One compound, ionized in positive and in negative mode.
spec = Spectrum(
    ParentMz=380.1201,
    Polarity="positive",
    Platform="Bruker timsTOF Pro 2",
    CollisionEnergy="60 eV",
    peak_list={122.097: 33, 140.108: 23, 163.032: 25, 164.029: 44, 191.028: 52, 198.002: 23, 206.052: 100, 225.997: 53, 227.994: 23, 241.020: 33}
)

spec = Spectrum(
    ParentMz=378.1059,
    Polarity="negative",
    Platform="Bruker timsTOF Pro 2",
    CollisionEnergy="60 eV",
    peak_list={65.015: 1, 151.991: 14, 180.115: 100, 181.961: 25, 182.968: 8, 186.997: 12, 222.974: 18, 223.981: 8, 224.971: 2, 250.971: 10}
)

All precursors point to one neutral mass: 379.1128 from 380.1201 as [M+H]+, 379.1132 from 378.1059 as [M-H]-.
Q: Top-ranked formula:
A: C18H22ClN3O2S
Q: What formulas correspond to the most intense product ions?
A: from the [M+H]+ precursor, 241.020 C10H10ClN2OS+, 225.997 C12H4NO2S+, 191.028 C9H7N2OS+, 163.032 C8H7N2S+, 122.097 C8H12N+
Q: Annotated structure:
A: COc1ccc(-c2csc(NC(=O)CCC3CCNCC3)n2)cc1Cl
